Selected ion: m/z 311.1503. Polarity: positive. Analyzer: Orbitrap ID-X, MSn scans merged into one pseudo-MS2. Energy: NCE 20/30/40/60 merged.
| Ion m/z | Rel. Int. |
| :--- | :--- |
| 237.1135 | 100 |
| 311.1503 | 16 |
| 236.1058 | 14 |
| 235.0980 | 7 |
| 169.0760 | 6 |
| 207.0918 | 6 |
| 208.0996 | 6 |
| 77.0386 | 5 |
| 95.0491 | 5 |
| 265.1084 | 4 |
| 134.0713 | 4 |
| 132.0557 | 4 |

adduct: [M+H]+
formula: C17H18N4O2
fragments: 265.1084 C15H13N4O+; 237.1135 C14H13N4+; 235.0980 C14H11N4+; 134.0713 C7H8N3+; 132.0557 C7H6N3+; 77.0386 C6H5+
neutral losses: C2H6O (ethanol) to 265.1084
diagnostic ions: 77.0386 = phenyl
smiles: CCOC(C(=O)Nc1cnc2n[nH]c(C)c2c1)c1ccccc1
